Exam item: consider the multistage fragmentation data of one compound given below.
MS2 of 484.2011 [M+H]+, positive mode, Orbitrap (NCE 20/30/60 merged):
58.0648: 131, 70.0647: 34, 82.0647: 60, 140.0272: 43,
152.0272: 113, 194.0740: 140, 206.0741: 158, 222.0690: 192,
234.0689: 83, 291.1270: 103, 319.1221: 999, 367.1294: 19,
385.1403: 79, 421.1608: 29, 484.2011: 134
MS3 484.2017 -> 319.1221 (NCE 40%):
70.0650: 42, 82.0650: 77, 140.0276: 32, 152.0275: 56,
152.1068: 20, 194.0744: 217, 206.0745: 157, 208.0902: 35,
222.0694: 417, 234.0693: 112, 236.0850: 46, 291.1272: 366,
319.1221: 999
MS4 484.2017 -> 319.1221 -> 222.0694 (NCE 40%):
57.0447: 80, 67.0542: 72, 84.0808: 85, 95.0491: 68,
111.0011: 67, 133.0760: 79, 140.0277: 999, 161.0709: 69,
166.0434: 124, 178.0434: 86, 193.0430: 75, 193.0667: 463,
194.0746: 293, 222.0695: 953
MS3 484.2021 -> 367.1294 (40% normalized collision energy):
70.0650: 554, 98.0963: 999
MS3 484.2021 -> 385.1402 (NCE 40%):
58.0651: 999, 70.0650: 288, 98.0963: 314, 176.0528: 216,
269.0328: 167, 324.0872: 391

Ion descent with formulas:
C24H30N5O4S+ -(C9H11NO2)-> C15H19N4O2S+ -(C5H7NO)-> C10H12N3OS+
Formula: C24H29N5O4S
Class: Benzene and substituted derivatives / Benzoic acids and derivatives
Smiles: C1CN(c2cc(SCC(=O)Nc3ccc(C(=O)OCC)cc3)ncn2)CCC1C(=O)NC1CC1
Name: ETHYL 4-[2-({6-[4-(CYCLOPROPYLCARBAMOYL)PIPERIDIN-1-YL]PYRIMIDIN-4-YL}SULFANYL)ACETAMIDO]BENZOATE
